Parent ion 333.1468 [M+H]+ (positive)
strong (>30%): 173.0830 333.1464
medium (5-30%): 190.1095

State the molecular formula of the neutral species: C18H16N6O
What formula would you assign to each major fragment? 190.1095 C9H12N5+, 173.0830 C9H9N4+
Q: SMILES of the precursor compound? Cc1ccc(CNC(=O)Cc2ccc(C#N)cc2)c(-n2cncn2)n1
Which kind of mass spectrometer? Bruker timsTOF Pro 2
Collision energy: 20 eV
Collision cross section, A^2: 182.0
